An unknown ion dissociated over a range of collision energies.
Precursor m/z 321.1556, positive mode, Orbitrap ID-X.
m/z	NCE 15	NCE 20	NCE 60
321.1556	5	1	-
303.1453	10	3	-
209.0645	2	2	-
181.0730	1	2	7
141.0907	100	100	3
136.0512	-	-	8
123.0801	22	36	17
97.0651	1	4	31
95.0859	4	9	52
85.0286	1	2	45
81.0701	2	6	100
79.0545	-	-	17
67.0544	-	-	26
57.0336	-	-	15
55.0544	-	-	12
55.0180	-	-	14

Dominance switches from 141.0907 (C8H13O2+) to 81.0701 (C6H9+) across the collision energy range.
{"adduct": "[M+H]+", "fragments": "141.0907 C8H13O2+; 123.0801 C8H11O+; 97.0651 C6H9O+; 95.0859 C7H11+; 85.0286 C4H5O2+; 81.0701 C6H9+; 79.0545 C6H7+; 67.0544 C5H7+", "formula": "C15H20N4O4", "smiles": "Cn1ncc2c(=O)[nH]c(COC(=O)CCC3CCCCO3)nc21"}
